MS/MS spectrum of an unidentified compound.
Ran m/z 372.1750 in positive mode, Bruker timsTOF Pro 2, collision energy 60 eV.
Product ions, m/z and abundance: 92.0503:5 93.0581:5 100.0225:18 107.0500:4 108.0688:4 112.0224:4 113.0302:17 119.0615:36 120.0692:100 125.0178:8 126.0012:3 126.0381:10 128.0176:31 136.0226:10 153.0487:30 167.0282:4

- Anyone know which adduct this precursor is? [M+H]+
- Monoisotopic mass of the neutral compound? 371.1667
- What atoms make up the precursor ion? C20H26N3O2S+
- Fragment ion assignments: 153.0487 C7H9N2S+; 136.0226 C7H6NS+; 125.0178 C5H5N2S+; 100.0225 C4H6NS+; 93.0581 C6H7N+
- Formula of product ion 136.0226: C7H6NS+
- The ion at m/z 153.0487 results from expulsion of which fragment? C13H17NO2
- What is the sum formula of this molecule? C20H25N3O2S
- Rings/DBs: 10
- Which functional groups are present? amide; tertiary amine; benzene ring; thiazole
- Structure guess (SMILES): CC(=O)N(c1nc(CN2Cc3ccccc3OC(C)(C)C2)cs1)C1CC1
